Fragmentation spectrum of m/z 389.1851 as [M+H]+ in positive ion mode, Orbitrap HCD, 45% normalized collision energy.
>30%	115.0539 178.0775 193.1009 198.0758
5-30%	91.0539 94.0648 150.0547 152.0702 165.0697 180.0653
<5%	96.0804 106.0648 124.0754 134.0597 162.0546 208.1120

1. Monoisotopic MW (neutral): 388.1787
2. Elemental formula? C24H24N2O3
3. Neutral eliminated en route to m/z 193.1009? C9H12N2O3
4. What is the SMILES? O=C(c1coc(C2CCOCC2)n1)N1Cc2ccccc2C(c2ccccc2)C1
